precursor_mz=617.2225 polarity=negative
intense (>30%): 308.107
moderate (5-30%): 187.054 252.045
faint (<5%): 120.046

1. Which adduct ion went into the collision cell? [2M-H]-
2. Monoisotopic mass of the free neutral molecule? 309.1147
3. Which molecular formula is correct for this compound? C14H19N3O3S
4. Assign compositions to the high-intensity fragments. 252.045 C10H10N3O3S-, 187.054 C7H11N2O2S-
5. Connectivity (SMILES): CCC(C)n1cnc(S(=O)(=O)Nc2ccc(C)c(O)c2)c1
6. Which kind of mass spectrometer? Bruker timsTOF Pro 2
7. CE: 20/40/60 eV combined
8. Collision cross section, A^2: 240.9
